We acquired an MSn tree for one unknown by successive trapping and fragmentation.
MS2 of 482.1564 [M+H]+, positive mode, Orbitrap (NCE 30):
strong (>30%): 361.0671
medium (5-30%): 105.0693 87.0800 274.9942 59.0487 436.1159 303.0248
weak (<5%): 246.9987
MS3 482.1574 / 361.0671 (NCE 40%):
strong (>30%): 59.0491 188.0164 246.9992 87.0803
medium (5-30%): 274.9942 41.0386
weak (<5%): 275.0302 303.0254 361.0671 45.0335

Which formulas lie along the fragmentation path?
C25H28N3O3S2+, minus C8H11N gives C17H17N2O3S2+
1. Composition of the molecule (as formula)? C25H27N3O3S2
2. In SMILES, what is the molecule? CCOCCCn1c(SCC(=O)NCc2ccc(C)cc2)nc2c(sc3ccccc32)c1=O
